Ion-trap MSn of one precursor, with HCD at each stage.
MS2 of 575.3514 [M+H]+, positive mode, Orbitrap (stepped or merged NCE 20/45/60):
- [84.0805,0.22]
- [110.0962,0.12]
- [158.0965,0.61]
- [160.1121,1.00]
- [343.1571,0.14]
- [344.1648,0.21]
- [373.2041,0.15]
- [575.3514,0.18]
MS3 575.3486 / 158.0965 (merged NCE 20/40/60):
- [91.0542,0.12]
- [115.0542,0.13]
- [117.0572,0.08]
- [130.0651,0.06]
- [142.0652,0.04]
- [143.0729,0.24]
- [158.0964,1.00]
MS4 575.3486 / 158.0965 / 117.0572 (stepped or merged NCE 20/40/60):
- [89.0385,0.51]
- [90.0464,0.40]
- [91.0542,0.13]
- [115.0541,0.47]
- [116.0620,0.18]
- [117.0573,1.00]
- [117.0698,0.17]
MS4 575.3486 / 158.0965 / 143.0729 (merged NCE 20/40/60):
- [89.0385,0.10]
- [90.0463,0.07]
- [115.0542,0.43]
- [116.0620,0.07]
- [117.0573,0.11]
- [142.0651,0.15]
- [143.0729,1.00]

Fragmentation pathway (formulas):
C36H43N6O+, minus C25H31N5O gives C11H12N+, minus C3H5 gives C8H7N+
C36H43N6O+, minus C25H31N5O gives C11H12N+, minus CH3 gives C10H9N+
formula	C36H42N6O
class	Benzene and substituted derivatives / Biphenyls and derivatives
smiles	C(CCN1CCCC1)NC(=O)c1cc(C#N)cc(-c2ccccc2N2CCN(CCn3cc(C)c4ccccc43)CC2)c1
